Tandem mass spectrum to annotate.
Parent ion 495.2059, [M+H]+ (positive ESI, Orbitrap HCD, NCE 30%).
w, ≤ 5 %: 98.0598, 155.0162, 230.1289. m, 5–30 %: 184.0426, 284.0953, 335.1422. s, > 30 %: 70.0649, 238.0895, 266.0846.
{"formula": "C26H30N4O4S", "smiles": "Cc1ccc(S(=O)(=O)N2CCCC(C(=O)N3CCCC3c3nc(-c4ccccc4C)no3)C2)cc1", "name": "1-(4-METHYLBENZENESULFONYL)-3-{2-[3-(2-METHYLPHENYL)-1,2,4-OXADIAZOL-5-YL]PYRROLIDINE-1-CARBONYL}PIPERIDINE"}
